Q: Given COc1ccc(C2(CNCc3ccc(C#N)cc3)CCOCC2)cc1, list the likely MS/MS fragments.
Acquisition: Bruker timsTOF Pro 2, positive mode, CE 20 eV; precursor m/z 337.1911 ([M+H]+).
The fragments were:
116.050	2	C8H6N+
121.065	11	C8H9O+
133.077	6	C8H9N2+
159.081	64	C11H11O+
161.097	19	C11H13O+
172.089	3	C12H12O+
175.112	6	C12H15O+
187.113	100	C13H15O+
205.123	38	C13H17O2+
337.192	16	C21H25N2O2+
CCS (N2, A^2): 187.2
